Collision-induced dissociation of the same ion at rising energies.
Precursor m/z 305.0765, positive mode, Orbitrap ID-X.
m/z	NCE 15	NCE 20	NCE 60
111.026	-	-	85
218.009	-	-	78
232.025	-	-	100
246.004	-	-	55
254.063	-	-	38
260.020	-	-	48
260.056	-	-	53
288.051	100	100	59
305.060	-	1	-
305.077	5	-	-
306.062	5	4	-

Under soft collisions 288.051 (C15H14NOS2+) leads; under hard collisions 232.025 (C12H10NS2+) leads.
Question: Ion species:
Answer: [M+H]+
Question: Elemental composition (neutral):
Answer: C15H16N2OS2
Question: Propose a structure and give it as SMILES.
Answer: Cc1ccc(C=Nc2sc3c(c2C(N)=O)CCCC3)s1
